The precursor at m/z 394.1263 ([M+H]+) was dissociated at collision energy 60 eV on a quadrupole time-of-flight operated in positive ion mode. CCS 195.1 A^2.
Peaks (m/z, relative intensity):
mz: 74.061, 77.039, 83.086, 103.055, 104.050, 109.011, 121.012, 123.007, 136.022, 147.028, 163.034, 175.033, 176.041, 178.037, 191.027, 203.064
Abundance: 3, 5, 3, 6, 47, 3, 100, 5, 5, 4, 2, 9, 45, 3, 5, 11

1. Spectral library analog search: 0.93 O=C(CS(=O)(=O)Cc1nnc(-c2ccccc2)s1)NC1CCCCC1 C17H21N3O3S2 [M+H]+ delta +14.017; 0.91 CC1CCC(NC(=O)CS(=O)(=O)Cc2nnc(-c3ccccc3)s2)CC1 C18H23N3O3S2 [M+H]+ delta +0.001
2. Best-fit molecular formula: C18H23N3O3S2
3. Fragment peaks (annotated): 176.041 C9H8N2S+, 175.033 C9H7N2S+, 77.039 C6H5+
4. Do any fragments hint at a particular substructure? 77.039 = phenyl
5. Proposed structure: CC(C(=O)NC1CCCCC1)S(=O)(=O)Cc1nnc(-c2ccccc2)s1
